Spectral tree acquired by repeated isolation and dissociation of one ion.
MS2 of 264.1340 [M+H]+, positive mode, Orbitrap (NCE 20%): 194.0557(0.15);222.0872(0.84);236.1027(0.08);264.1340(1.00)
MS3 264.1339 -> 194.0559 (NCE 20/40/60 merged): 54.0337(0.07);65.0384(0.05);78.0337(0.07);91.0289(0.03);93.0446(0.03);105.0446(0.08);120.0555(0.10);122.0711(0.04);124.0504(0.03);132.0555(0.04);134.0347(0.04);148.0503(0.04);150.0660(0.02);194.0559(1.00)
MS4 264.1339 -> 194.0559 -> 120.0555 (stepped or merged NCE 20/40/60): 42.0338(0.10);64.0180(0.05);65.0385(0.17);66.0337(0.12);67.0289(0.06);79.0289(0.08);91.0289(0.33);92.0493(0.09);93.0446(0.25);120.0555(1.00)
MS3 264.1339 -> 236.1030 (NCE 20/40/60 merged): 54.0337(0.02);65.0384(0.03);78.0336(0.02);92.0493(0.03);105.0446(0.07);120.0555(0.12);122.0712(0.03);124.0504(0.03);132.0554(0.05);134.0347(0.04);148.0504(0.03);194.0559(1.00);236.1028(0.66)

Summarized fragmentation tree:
C13H18N3O3+ -(C5H10)-> C8H8N3O3+ -(C2H2O3)-> C6H6N3+
C13H18N3O3+ -(C2H4)-> C11H14N3O3+
Molecular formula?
C13H17N3O3
Proposed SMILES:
CCOC(=O)c1cc(=O)[nH]c2c1c(C)nn2C(C)C
